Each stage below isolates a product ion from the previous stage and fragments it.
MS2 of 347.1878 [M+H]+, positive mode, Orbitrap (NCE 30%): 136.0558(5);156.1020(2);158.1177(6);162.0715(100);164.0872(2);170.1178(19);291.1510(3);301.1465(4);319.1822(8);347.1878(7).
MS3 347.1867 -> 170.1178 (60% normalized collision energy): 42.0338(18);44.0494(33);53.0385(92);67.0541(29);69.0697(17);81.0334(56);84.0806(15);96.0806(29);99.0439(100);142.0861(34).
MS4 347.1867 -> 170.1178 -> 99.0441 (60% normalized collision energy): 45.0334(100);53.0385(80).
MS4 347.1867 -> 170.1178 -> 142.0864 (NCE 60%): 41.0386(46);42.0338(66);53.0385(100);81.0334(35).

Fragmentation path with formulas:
C18H24FN4O2+ -(C9H8FN3)-> C9H16NO2+ -(C4H9N)-> C5H7O2+
C18H24FN4O2+ -(C9H8FN3)-> C9H16NO2+ -(C2H4)-> C7H12NO2+
1. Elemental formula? C18H23FN4O2
2. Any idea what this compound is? ETHYL 1-{[1-(4-FLUOROPHENYL)-5-METHYL-1H-1,2,3-TRIAZOL-4-YL]METHYL}PIPERIDINE-4-CARBOXYLATE
3. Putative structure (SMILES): CCOC(=O)C1CCN(Cc2nnn(-c3ccc(F)cc3)c2C)CC1
